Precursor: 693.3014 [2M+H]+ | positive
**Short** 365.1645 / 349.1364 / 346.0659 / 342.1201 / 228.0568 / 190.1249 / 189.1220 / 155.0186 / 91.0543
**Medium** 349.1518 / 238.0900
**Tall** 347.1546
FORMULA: C17H22N4O2S
PRECURSOR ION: C34H45N8O4S2+
SMILES: Cc1cncc(NCc2cccc(S(=O)(=O)N3CCCCC3)c2)n1
INSTRUMENT: Bruker timsTOF Pro 2
COLLISION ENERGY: 20/40/60 eV combined
CCS: 244.9
